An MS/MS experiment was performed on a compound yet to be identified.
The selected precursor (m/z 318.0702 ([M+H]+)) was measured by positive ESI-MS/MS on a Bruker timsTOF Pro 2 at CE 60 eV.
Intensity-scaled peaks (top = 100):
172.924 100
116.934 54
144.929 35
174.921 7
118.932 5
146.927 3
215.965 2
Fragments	172.924 C5H2BrO2+; 144.929 C4H2BrO+; 116.934 C3H2Br+
Formula	C13H20BrNO3
Rdbe	4
Smiles	CCC(CC)N(CCOC)C(=O)c1coc(Br)c1
